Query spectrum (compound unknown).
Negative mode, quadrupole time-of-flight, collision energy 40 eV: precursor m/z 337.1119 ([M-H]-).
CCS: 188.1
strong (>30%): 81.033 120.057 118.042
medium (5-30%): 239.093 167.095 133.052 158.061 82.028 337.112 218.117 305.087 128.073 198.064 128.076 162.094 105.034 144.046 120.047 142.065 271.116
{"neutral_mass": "338.1190", "precursor_ion": "C15H15F2N4O3-", "fragments": "239.093 C13H11N4O-; 120.057 C6H6N3-; 81.033 C5H5O-", "formula": "C15H16F2N4O3", "rdbe": "9", "groups": "methoxy; tertiary amine; benzene ring; pyrrolidine", "name": "5-[(2S,4R)-1-[(2,2-difluoro-1,3-dioxaindan-5-yl)methyl]-4-methoxypyrrolidin-2-yl]-1H-1,2,4-triazole", "smiles": "C1(c2ncn[nH]2)CC(OC)CN1Cc1ccc2c(c1)OC(F)(F)O2"}
